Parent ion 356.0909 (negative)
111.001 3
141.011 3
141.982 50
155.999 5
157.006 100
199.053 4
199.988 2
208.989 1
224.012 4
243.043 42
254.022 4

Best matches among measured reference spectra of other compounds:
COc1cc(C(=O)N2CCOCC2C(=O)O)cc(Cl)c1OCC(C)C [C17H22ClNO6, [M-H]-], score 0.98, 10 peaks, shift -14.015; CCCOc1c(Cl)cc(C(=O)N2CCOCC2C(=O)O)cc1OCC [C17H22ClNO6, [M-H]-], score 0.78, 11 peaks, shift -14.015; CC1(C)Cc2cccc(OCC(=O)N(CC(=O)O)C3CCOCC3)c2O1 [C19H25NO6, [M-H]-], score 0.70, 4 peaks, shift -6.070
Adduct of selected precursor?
[M-H]-
Provide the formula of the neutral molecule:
C16H20ClNO6
Write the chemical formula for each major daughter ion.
254.022 C11H9ClNO4-, 224.012 C10H7ClNO3-, 199.053 C10H12ClO2-, 157.006 C7H6ClO2-, 155.999 C7H5ClO2-
Notes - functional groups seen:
carboxylic acid; amide; methoxy; benzene ring; morpholine; aryl chloride
Deduced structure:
CCCOc1c(Cl)cc(C(=O)N2CCOCC2C(=O)O)cc1OC
Which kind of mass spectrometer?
Bruker timsTOF Pro 2
CE:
40 eV
Collision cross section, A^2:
184.4
